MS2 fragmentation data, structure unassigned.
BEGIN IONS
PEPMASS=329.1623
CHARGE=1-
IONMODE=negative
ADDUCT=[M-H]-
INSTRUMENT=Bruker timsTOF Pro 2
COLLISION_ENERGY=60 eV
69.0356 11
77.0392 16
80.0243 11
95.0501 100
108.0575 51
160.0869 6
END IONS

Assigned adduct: [M-H]-. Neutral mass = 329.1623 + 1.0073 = 330.1696 Da.
Of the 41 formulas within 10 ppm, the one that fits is C17H22N4O3 (+1.2 ppm, RDBE 9).
Key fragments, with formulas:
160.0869 C9H10N3-, loss of C8H11NO3
108.0575 C5H6N3-, loss of C12H15NO3
95.0501 C6H7O-, loss of C11H14N4O2
77.0392 C6H5-, loss of C11H16N4O3
69.0356 C4H5O-, loss of C13H16N4O2
Final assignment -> 3-ethyl-N-[(3S,4S)-3-[(2-methylpyrimidin-4-yl)amino]oxan-4-yl]furan-2-carboxamide, C17H22N4O3, CCc1ccoc1C(=O)NC1CCOCC1Nc1ccnc(C)n1
